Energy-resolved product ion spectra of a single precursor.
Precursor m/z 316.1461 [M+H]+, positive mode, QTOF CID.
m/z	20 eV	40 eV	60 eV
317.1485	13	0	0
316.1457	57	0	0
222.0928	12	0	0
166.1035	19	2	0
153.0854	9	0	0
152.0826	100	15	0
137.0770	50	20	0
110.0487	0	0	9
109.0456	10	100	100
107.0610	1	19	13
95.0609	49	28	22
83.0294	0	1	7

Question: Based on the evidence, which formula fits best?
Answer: C17H18FN3O2
Question: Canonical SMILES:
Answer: CCC(C(=O)NCC(=O)Nc1cccnc1)c1ccc(F)cc1
